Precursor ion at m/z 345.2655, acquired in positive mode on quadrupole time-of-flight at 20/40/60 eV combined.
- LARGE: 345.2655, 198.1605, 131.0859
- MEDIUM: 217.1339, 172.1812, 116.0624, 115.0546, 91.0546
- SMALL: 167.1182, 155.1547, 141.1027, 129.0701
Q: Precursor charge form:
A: [M+H]+
Q: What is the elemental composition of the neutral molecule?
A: C20H32N4O
Q: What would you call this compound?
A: 1-[(4-cyclopropylphenyl)methyl]-3-[2-(3,3,4-trimethylpiperazin-1-yl)ethyl]urea
Q: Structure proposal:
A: CN1CCN(CCNC(=O)NCc2ccc(C3CC3)cc2)CC1(C)C
